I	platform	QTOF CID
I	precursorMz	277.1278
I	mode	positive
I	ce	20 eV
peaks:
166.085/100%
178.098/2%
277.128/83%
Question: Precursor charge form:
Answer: [M+H]+
Question: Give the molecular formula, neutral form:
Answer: C11H15F3N4O
Question: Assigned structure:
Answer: N1(CC(F)(F)F)CCCC(NC(=O)c2cc[nH]n2)C1
